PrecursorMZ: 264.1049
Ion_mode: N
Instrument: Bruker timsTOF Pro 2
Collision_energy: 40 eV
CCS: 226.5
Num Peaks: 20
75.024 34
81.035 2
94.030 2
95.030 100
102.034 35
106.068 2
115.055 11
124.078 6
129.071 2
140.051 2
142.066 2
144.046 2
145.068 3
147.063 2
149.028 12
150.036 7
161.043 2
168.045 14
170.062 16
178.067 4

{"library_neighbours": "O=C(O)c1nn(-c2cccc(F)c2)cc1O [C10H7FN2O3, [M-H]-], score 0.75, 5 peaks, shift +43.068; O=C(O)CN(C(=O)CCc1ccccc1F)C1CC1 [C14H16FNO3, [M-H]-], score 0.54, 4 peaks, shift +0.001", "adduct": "[M-H]-", "neutral_mass": "265.1114", "candidate_formulas": "C14H16FNO3 (+2.8 ppm), C10H15N7S (+4.6 ppm), C17H15NO2 (+7.2 ppm), C7H13F2N7O2 (+8.7 ppm), C9H19N3O4S (+9.6 ppm); 17 CHNOPSFCl formulas within 10 ppm", "formula": "C14H16FNO3", "smiles": "CCN(CC(=O)O)C(=O)C1(c2ccccc2F)CC1"}
